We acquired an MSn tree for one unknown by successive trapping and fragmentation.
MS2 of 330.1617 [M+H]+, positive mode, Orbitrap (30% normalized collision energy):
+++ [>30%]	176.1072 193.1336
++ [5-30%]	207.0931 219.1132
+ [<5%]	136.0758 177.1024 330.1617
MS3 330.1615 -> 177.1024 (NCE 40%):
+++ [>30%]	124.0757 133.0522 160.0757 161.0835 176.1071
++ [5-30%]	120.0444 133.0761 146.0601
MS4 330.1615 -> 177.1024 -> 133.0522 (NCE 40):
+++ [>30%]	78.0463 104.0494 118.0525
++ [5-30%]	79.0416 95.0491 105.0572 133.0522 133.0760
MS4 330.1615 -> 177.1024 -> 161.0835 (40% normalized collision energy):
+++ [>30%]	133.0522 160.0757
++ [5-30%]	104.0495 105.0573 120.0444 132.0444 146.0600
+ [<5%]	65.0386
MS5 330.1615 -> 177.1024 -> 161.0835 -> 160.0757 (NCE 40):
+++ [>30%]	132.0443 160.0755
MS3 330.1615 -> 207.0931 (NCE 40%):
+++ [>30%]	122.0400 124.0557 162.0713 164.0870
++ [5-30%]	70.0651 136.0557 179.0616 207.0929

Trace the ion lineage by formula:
C18H21FN3O2+ -(C8H8FNO)-> C10H13N2O+ -(C2H6N)-> C8H7NO+
C18H21FN3O2+ -(C8H8FNO)-> C10H13N2O+ -(H2N)-> C10H11NO+ -(H)-> C10H10NO+
C18H21FN3O2+ -(C7H9NO)-> C11H12FN2O+
Formula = C18H20FN3O2
Smiles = COc1ccccc1N1CCC(NC(=O)Nc2cccc(F)c2)C1
